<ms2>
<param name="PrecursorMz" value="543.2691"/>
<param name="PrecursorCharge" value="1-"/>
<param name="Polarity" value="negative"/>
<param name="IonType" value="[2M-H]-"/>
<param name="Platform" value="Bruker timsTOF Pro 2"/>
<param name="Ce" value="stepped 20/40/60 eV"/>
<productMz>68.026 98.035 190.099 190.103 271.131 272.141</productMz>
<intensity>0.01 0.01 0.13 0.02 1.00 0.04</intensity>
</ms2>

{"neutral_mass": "272.1386", "formula": "C13H16N6O", "smiles": "O=C(NCc1c[nH]nn1)c1cccnc1N1CCCC1"}
